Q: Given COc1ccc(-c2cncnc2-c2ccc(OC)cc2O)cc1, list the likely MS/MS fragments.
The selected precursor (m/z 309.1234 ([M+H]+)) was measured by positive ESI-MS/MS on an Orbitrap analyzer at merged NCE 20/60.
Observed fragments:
tall, over 30%: [309.123 [C18H17N2O3+]]
medium, 5 to 30%: [158.060 / 227.107 / 234.079 [C15H10N2O+] / 237.102 [C15H13N2O+] / 249.102 [C16H13N2O+] / 251.082 [C15H11N2O2+] / 265.097 [C16H13N2O2+] / 277.098 [C17H13N2O2+] / 293.092 [C17H13N2O3+]]
short, up to 5%: [117.057 / 133.065 / 142.052 [C9H6N2+] / 206.084 / 235.086 [C15H11N2O+] / 247.087 [C16H11N2O+] / 248.094 [C16H12N2O+] / 294.100 [C17H14N2O3+]]
